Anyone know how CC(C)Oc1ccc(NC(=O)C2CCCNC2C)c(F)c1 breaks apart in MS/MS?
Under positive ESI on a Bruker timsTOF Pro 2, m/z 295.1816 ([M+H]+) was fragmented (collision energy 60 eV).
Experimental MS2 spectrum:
| m/z | rel. int. | ion |
|---|---|---|
| 70.065 | 4 | C4H8N+ |
| 82.065 | 3 | C5H8N+ |
| 98.097 | 12 | C6H12N+ |
| 99.024 | 15 |  |
| 108.044 | 3 | C6H6NO+ |
| 111.024 | 2 | C6H4FO+ |
| 126.036 | 100 | C6H5FNO+ |
| 128.051 | 3 | C6H7FNO+ |
